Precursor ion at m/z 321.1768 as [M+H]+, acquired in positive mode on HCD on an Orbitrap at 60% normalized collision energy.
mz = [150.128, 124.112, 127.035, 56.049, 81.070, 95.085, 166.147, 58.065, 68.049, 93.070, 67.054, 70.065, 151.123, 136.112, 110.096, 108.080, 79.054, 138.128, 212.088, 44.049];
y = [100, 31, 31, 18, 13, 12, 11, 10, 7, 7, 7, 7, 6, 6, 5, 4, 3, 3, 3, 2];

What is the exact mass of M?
320.1700
Substructure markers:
70.065 = pyrrolinium (proline/pyrrolidine immonium)
Best-fit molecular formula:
C18H22F2N2O
Which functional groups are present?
amide, tertiary amine, benzene ring, pyrrolidine, aryl fluoride
Which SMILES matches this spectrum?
C1C(N2CC3CCCC3C2)CN1C(=O)Cc1ccc(F)cc1F
